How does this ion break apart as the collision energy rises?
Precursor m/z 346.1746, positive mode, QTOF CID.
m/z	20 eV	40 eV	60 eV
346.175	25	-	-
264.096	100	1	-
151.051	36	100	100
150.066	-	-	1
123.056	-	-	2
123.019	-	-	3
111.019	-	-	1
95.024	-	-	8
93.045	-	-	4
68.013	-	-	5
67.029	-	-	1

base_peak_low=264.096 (C10H13F3N3O2+); base_peak_high=151.051 (C7H7N2O2+)
adduct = [M+H]+
fragments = 264.096 C10H13F3N3O2+, 151.051 C7H7N2O2+
formula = C16H22F3N3O2
smiles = O=C(c1cc2n(n1)CCCO2)N(CCC(F)(F)F)C1CCCCC1
name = N-cyclohexyl-N-(3,3,3-trifluoropropyl)-5H,6H,7H-pyrazolo[3,2-b][1,3]oxazine-2-carboxamide
